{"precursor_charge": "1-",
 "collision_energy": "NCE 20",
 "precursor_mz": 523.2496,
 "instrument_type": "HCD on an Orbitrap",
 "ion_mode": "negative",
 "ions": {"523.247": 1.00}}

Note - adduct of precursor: [M-H]-
How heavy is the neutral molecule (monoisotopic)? 524.2570
What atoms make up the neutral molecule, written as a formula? C27H36N6O3S
